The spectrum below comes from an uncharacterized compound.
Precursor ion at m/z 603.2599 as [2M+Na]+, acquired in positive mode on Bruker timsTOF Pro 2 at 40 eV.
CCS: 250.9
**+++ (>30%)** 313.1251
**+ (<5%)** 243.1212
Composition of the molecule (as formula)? C12H17F3N4O. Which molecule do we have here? 1-methyl-N-[1-methyl-6-(trifluoromethyl)piperidin-3-yl]-1H-imidazole-4-carboxamide. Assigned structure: FC(F)(F)C1CCC(NC(=O)c2cn(C)cn2)CN1C.
